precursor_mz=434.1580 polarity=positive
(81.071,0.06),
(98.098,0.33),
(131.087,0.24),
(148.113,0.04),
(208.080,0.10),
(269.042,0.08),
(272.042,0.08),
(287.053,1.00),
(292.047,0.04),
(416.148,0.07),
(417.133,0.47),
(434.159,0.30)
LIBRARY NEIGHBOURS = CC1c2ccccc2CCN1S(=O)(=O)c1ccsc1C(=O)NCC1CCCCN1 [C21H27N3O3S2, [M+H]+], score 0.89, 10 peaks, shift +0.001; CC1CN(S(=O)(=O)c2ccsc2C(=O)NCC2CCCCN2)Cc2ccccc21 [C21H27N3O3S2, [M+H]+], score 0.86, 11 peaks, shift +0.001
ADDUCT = [M+H]+
CANDIDATE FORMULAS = C16H22F3N7O2S (-0.1 ppm), C20H32ClNO3S2 (-1.1 ppm), C21H27N3O3S2 (+3.1 ppm), C16H34Cl2N3O2PS (+4.8 ppm); 185 CHNOPSFCl formulas within 10 ppm
FORMULA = C21H27N3O3S2
PRECURSOR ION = C21H28N3O3S2+
FRAGMENTS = 417.133 C21H25N2O3S2+, 131.087 C10H11+, 98.098 C6H12N+
NEUTRAL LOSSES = H3N (ammonia) to 417.133
SMILES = CC1Cc2ccccc2CN1S(=O)(=O)c1ccsc1C(=O)NCC1CCCCN1
INSTRUMENT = Bruker timsTOF Pro 2
COLLISION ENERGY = 40 eV
CCS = 196.2
